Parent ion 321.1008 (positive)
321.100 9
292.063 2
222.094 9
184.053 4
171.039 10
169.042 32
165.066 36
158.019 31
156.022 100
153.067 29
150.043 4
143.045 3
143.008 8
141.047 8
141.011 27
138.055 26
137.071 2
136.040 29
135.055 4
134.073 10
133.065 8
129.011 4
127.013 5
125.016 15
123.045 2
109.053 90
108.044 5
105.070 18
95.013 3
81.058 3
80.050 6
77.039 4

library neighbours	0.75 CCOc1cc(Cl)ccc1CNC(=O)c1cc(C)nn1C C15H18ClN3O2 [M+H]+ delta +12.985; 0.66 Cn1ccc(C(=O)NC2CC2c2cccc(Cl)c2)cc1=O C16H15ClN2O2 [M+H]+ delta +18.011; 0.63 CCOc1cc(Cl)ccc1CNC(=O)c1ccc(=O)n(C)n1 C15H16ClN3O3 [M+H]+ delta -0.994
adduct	[M+H]+
formula	C16H17ClN2O3
fragments	169.042 C9H10ClO+; 165.066 C8H9N2O2+; 156.022 C7H7ClNO+
rdbe	9
groups	amide; benzene ring; pyridine; aryl chloride
smiles	CCOc1cc(Cl)ccc1CNC(=O)c1ccc(=O)n(C)c1
name	N-[(4-chloro-2-ethoxyphenyl)methyl]-1-methyl-6-oxo-1,6-dihydropyridine-3-carboxamide
instrument	Bruker timsTOF Pro 2
collision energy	40 eV
ccs	184.2
